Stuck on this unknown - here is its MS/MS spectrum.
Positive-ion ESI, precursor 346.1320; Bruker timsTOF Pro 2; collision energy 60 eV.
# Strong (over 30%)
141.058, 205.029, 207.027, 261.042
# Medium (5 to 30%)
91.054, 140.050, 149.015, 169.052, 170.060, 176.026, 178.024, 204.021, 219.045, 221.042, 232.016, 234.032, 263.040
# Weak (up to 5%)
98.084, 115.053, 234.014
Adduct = [M+H]+
Neutral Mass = 345.1244
Precursor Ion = C18H21ClN3O2+
Formula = C18H20ClN3O2
Name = 1-[3-chloro-4-(pyridin-4-yloxy)benzoyl]-3,3-dimethylpiperazine
Smiles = CC1(C)CN(C(=O)c2ccc(Oc3ccncc3)c(Cl)c2)CCN1
